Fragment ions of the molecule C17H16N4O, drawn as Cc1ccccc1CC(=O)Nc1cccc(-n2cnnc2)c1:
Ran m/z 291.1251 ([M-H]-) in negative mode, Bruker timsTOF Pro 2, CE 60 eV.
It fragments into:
- BIG PEAKS (over 30%): 68.0269	115.0293	132.0549	158.0360
- MID-SIZE PEAKS (5 to 30%): 88.0180	105.0728	159.0694
Collision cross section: 175.2
